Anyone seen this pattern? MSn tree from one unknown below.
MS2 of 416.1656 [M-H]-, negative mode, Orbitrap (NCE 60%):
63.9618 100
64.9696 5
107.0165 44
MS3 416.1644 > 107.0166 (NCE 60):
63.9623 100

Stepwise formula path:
C21H26N3O4S- -(C18H19N3O2)-> C3H7O2S-
Formula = C21H27N3O4S
Smiles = CCCS(=O)(=O)N1CCCc2cc(NC(=O)Nc3ccccc3OCC)ccc21
